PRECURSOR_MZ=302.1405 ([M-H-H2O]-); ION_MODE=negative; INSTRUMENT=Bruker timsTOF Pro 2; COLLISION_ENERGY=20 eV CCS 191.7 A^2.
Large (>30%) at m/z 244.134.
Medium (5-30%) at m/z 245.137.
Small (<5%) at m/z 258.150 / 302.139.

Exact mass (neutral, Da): 321.1601. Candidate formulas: C13H19F4N5 (+2.1 ppm), C15H20FN5O2 (-5.5 ppm), C7H22ClF2N9O (-6.4 ppm), C10H23F4N5S (-8.4 ppm); 25 CHNOPSFCl formulas within 10 ppm. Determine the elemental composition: C15H20FN5O2. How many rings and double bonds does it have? 8. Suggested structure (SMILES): CCc1ncnc(N2CC(N3CC(C(=O)NC)CC3=O)C2)c1F.
